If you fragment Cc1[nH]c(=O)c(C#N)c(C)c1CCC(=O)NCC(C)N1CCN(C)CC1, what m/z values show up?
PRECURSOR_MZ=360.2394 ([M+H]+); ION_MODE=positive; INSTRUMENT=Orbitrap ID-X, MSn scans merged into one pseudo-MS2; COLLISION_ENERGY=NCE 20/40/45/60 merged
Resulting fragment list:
strong (>30%): 58.065 [C3H8N+] 100.076 [C5H10NO+] 101.107 [C5H13N2+] 161.071 [C9H9N2O+] 260.139 [C14H18N3O2+] 360.240 [C19H30N5O2+]
medium (5-30%): 42.034 [C2H4N+] 43.018 [C2H3O+] 44.050 [C2H6N+] 65.039 [C5H5+] 89.038 91.054 92.049 [C6H6N+] 106.065 [C7H8N+] 116.049 [C8H6N+] 133.076 [C8H9N2+] 203.082 [C11H11N2O2+]
weak (<5%): 79.054 [C6H7+] 95.049 [C6H7O+] 118.052 [C7H6N2+]
